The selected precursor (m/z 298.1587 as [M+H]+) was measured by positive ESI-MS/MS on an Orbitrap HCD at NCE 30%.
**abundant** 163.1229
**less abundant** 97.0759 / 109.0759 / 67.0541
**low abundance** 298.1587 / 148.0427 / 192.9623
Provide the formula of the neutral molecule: C14H23N3O2S. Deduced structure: Cn1cc(CN2CCS(=O)(=O)CC2)c(C2CCCC2)n1.
